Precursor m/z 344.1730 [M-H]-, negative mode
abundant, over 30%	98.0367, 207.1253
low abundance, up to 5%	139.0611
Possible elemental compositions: C17H23N5O3 (+0.5 ppm), C15H25F2N5S (+1.2 ppm), C17H23F4N3 (-7.3 ppm), C12H21F2N9O (-10.0 ppm); 37 CHNOPSFCl formulas within 10 ppm. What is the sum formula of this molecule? C17H23N5O3. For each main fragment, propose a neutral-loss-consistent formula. 207.1253 C10H15N4O-, 98.0367 C3H4N3O-. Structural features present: urea; pyrrolidine; furan. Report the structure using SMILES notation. Cn1c(C2C(C3CC3)CCN2C(=O)NCCc2ccco2)n[nH]c1=O. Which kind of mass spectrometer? Bruker timsTOF Pro 2. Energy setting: 40 eV. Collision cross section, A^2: 182.7.
